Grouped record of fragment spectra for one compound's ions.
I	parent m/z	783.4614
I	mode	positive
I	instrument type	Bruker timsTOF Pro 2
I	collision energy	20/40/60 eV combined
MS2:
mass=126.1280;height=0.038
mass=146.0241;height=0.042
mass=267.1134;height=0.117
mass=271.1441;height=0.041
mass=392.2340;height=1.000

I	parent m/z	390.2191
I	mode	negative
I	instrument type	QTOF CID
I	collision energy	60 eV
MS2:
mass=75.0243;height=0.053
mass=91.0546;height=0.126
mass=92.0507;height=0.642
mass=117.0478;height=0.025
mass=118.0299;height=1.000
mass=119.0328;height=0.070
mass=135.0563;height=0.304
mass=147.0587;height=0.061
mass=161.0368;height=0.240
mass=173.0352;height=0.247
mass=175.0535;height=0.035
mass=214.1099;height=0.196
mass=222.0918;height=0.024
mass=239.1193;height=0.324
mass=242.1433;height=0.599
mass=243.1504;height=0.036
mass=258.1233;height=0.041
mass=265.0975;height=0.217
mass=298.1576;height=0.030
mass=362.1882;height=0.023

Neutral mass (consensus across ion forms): 391.2271 from 783.4614 as [2M+H]+, 391.2264 from 390.2191 as [M-H]-
Formula	C24H29N3O2
Fragments	from the [M-H]- precursor, 242.1433 C15H18N2O-; 239.1193 C15H15N2O-; 135.0563 C7H7N2O-; 118.0299 C7H4NO-; 92.0507 C6H6N-
Smiles	O=C(NCCc1ccccc1)c1ccc(NC(=O)N2CCC(C3CCC3)C2)cc1
